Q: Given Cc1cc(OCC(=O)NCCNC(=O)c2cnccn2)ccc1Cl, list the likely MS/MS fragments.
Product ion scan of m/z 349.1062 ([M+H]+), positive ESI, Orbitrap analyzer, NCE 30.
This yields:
44.0494 23
85.0520 77
125.0344 31
149.0820 191
150.0660 999
155.0257 55
161.0820 74
179.0926 48
189.0769 23
225.0789 68
226.0629 543
331.0953 62
349.1032 34
